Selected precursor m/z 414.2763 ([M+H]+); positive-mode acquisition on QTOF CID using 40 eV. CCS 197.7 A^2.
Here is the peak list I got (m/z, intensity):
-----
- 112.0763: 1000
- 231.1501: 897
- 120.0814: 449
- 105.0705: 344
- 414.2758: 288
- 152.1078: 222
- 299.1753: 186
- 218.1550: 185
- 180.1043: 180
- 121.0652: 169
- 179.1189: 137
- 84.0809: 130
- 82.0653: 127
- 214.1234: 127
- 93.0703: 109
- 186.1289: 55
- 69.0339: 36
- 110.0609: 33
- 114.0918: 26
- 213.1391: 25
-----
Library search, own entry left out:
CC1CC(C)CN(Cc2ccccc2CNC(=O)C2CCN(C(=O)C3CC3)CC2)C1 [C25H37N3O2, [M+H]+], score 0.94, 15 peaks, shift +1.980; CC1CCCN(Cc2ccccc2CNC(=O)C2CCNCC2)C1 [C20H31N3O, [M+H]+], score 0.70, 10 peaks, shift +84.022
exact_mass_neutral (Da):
413.2678
Possible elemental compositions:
C14H36FN9O2S (-1.6 ppm), C24H35N3O3 (+2.9 ppm), C21H39ClF3NO (+4.3 ppm), C18H36N7O2P (+5.4 ppm), C26H36FNO2 (-9.6 ppm); 47 CHNOPSFCl formulas within 10 ppm
Identify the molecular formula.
C24H35N3O3
Functional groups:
amide; tertiary amine; benzene ring; piperidine; morpholine
Structure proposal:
CC1CN(Cc2ccccc2CNC(=O)C2CCN(C(=O)C3CC3)CC2)CC(C)O1
